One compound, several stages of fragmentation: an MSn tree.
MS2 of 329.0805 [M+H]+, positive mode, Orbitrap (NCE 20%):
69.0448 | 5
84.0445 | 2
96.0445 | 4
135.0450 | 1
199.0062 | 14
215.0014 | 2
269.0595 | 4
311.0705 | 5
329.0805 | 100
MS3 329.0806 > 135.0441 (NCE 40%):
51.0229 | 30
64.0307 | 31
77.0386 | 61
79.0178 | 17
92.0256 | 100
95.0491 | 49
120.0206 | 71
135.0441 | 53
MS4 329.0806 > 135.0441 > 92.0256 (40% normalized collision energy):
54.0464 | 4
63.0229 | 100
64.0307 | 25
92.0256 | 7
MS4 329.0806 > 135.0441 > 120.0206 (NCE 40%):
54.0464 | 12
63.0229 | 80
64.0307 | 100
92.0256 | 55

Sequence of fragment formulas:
C13H17N2O6S+ -(C5H10N2O4S)-> C8H7O2+ -(C2H3O)-> C6H4O+
C13H17N2O6S+ -(C5H10N2O4S)-> C8H7O2+ -(CH3)-> C7H4O2+
Question: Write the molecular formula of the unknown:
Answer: C13H16N2O6S
Question: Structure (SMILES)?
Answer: COc1ccc(S(=O)(=O)NC2CC(=O)N(C)C2)cc1C(=O)O
